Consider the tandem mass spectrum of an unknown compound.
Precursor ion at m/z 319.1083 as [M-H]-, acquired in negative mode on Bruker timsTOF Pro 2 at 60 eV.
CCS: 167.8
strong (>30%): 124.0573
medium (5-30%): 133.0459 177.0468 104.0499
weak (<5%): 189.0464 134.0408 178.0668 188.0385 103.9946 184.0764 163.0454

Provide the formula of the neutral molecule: C14H16F4N2O2. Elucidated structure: Cc1c(F)cc(C(=O)NCC(F)(F)F)cc1NC(=O)C(C)C. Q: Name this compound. 3-fluoro-4-methyl-5-(2-methylpropanamido)-N-(2,2,2-trifluoroethyl)benzamide.
